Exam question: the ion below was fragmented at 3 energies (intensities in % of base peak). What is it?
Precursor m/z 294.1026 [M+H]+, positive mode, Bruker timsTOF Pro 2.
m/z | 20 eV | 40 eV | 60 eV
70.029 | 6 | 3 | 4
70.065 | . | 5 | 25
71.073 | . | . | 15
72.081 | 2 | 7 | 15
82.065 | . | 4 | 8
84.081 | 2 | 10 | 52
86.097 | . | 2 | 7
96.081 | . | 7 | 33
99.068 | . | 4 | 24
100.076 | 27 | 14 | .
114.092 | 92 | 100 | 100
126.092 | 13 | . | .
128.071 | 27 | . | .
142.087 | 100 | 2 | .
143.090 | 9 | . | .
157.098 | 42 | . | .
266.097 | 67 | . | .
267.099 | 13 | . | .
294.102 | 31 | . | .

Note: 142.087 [C7H12NO2+] is the top peak at low CE, replaced by 114.092 [C6H12NO+] once the energy is high.
1. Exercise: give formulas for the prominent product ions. 142.087 C7H12NO2+, 128.071 C6H10NO2+, 126.092 C7H12NO+, 114.092 C6H12NO+, 100.076 C5H10NO+, 96.081 C6H10N+, 84.081 C5H10N+, 72.081 C4H10N+
2. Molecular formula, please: C12H15N5O2S
3. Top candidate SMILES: c1ccsc1-c1nnn(CC(=O)N2CCOC(C)C2)n1
